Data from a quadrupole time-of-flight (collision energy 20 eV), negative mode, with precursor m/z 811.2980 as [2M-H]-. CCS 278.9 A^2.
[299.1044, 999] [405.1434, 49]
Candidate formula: C23H22N2O5
Canonical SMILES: CC1Oc2ccccc2N(CC(=O)N(Cc2ccc(O)cc2)Cc2ccco2)C1=O
